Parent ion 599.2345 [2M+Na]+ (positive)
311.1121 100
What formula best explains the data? C14H16N4O3
Determine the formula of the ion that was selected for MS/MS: C28H32N8NaO6+
Give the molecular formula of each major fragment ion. 311.1121 C14H16N4NaO3+
Which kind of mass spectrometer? Bruker timsTOF Pro 2
CE: 20 eV
Collision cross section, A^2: 244.0
